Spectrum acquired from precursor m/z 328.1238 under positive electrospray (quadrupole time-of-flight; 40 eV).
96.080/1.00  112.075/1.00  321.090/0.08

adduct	[M+Na]+
formula	C16H17F2N3O
groups	amide; benzene ring; piperidine; pyrazole; aryl fluoride
smiles	O=C(Cc1ccc(F)c(F)c1)N1CCCCC1c1cn[nH]c1
name	2-(3,4-difluorophenyl)-1-[2-(1H-pyrazol-4-yl)piperidin-1-yl]ethan-1-one
